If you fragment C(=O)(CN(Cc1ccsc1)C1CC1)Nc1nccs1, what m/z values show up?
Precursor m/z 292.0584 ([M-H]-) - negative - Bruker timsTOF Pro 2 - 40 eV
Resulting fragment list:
m/z 97.994   23% <C3H2N2S->, 99.003   34% <C3H3N2S->, 104.051   8%, 108.021   7%, 138.037   8% <C7H8NS->, 138.048   6%, 168.026   5%, 204.021   9%, 204.025   6%, 206.039   100%, 209.978   4%
Ion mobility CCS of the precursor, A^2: 169.0
